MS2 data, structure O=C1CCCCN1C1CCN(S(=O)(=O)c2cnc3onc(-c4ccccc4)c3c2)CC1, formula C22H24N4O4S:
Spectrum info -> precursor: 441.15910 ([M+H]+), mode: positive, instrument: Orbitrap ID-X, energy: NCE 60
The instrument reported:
77.03873(39), 82.02869(38), 82.06504(509), 95.04911(220), 96.04436(77), 105.04468(46), 128.04942(258), 140.04941(161), 168.04443(390), 168.06853(75), 169.07606(153), 170.06014(63), 184.03941(161), 184.06280(50), 185.07097(294), 195.05524(119), 196.06319(89), 197.07085(1000), 211.05031(85), 213.06589(787)
